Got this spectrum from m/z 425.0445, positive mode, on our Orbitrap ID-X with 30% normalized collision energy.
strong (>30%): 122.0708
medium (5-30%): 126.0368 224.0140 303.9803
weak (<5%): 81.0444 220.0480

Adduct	[M]+
Formula	C12H19N4O7P2S+
Class	Organoheterocyclic compounds > Diazines > Pyrimidines and pyrimidine derivatives
Np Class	Alkaloids; Nicotinic acid alkaloids
Groups	phosphate, thiazole, pyrimidine
Name	thiamine diphosphate
Smiles	Cc1ncc(C[n+]2csc(CCOP(=O)(O)OP(=O)(O)O)c2C)c(N)n1
Reported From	Escherichia coli, Homo sapiens
